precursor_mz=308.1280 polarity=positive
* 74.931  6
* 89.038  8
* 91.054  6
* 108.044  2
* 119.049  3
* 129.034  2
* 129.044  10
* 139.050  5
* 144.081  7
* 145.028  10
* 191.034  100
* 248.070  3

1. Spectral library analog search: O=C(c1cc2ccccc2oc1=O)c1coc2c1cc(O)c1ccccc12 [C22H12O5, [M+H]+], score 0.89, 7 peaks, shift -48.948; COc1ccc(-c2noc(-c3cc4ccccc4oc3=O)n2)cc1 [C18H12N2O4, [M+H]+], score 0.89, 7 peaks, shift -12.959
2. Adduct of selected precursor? [M+H]+
3. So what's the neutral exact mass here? 307.1208
4. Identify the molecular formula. C19H17NO3
5. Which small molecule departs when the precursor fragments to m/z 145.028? C10H13NO
6. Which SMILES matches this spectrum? CC(C)c1ccccc1NC(=O)c1cc2ccccc2c(=O)o1
7. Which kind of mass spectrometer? Orbitrap ID-X
8. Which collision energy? 60% (normalized)
